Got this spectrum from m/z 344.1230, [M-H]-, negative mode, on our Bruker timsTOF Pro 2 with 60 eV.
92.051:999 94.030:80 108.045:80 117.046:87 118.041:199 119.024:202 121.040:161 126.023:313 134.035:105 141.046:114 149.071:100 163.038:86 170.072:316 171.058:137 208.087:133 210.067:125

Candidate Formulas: C15H18F3N3O3 (+0.7 ppm), C12H28ClN3O2S2 (-2.5 ppm), C14H23ClF3NO3 (-4.6 ppm); 67 CHNOPSFCl formulas within 10 ppm
Formula: C15H18F3N3O3
Smiles: O=C(CNC(=O)C1COCCN1CC(F)(F)F)Nc1ccccc1
